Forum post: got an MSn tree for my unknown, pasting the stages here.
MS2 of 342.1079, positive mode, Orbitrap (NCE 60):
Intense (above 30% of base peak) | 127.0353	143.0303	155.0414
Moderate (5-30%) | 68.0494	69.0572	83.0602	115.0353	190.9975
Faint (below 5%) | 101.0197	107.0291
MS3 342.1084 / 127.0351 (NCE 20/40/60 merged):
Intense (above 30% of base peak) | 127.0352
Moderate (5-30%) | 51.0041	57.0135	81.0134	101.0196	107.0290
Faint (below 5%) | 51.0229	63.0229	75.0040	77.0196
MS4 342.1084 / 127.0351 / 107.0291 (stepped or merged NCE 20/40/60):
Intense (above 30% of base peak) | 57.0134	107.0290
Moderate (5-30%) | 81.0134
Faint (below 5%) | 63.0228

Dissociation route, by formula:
C15H18F2N3O2S+, minus C8H13N3O2S gives C7H5F2+, minus FH gives C7H4F+
1. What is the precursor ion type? [M+H]+
2. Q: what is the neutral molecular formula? C15H17F2N3O2S
3. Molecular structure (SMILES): Cc1cnn(C2CCN(S(=O)(=O)c3cc(F)c(C)cc3F)C2)c1
